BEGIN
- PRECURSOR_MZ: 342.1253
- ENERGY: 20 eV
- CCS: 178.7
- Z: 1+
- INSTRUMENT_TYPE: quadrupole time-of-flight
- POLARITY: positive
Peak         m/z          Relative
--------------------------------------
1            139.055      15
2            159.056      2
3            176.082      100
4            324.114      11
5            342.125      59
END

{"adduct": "[M+H]+", "neutral_mass": "341.1176", "formula": "C18H16FN3O3", "fragments": "324.114 C18H15FN3O2+, 176.082 C9H10N3O+, 139.055 C8H8FO+", "neutral_losses": "H2O (water) to 324.114", "name": "2-(5-fluoro-2-methoxyphenyl)-N-[(4-oxo-3,4-dihydroquinazolin-2-yl)methyl]acetamide", "smiles": "COc1ccc(F)cc1CC(=O)NCc1nc2ccccc2c(=O)[nH]1"}
